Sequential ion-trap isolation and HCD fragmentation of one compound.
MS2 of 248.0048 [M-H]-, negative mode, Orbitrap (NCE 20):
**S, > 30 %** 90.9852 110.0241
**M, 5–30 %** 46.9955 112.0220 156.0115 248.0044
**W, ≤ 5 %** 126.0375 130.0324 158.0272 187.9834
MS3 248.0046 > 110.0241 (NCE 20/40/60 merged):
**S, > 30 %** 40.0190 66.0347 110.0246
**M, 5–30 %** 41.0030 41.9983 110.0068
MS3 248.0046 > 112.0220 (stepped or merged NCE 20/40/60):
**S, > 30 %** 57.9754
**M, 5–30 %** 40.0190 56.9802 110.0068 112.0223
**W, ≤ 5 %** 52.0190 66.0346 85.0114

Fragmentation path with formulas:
C8H10NO4S2- -(C3H6O2S2)-> C5H4NO2-
C8H10NO4S2- -(C3H4O4S)-> C5H6NS-
Determine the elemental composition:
C8H11NO4S2
Which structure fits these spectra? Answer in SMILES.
O=C(O)CSCC(=O)NC1CCSC1=O
Molecule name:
Erdosteine
